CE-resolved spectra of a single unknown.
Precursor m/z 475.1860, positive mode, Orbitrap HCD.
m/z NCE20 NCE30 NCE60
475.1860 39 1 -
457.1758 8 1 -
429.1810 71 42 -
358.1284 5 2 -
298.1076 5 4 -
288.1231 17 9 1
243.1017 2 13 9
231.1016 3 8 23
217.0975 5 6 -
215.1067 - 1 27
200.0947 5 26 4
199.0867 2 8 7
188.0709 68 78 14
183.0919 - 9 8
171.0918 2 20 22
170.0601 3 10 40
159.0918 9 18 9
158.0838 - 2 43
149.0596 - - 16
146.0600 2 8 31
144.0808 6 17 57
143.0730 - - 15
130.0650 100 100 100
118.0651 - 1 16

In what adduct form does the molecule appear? [M+H]+
For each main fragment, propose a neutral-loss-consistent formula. 429.1810 C26H25N2O4+, 288.1231 C16H18NO4+, 243.1017 C15H15O3+, 231.1016 C14H15O3+, 215.1067 C14H15O2+, 200.0947 C12H12N2O+, 188.0709 C11H10NO2+, 171.0918 C11H11N2+
What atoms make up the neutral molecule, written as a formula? C27H26N2O6
Propose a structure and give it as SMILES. c1ccc2[nH]cc(CC(NC(=O)COc3ccc4c5c(c(=O)oc4c3C)CCCC5)C(=O)O)c2c1
What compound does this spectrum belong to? EiM07-17243
